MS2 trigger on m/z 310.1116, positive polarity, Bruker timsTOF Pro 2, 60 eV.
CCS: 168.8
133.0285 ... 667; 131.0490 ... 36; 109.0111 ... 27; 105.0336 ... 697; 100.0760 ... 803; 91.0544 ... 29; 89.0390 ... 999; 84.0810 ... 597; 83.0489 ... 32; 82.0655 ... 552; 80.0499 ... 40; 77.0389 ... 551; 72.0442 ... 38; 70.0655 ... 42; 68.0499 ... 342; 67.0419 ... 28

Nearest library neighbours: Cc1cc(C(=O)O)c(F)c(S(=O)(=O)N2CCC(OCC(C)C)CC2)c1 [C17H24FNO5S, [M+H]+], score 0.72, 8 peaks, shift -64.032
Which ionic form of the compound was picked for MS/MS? [M+H]+
Possible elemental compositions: C12H20FNO5S (-1.0 ppm), C15H19NO4S (+2.7 ppm), C9H19ClF3N3O3 (-7.7 ppm), C7H18ClF2N5O4 (+9.0 ppm), C19H11N5 (+9.3 ppm); 42 CHNOPSFCl formulas within 10 ppm
Provide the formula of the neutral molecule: C15H19NO4S
Which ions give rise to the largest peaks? 100.0760 C5H10NO+, 89.0390 C7H5+, 84.0810 C5H10N+, 82.0655 C5H8N+, 77.0389 C6H5+
Structurally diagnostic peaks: 84.0810 = tetrahydropyridinium (piperidine type), 77.0389 = phenyl
Which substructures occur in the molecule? sulfonamide; benzene ring; piperidine; furan
Give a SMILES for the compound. CCOC1CCN(S(=O)(=O)c2cc3ccccc3o2)CC1
